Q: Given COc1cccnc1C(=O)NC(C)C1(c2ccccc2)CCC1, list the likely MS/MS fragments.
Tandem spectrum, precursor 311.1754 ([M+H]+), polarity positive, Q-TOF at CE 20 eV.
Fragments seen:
TALL, 30-100% | 136.0400 [C7H6NO2+] 153.0666 [C7H9N2O2+] 311.1762 [C19H23N2O2+]
MEDIUM, 5-30% | 81.0709 [C6H9+] 91.0548 [C7H7+] 117.0707 [C9H9+] 159.1175 [C12H15+]
SHORT, 0-5% | 78.0348 [C5H4N+] 105.0705 [C8H9+] 108.0451 [C6H6NO+]
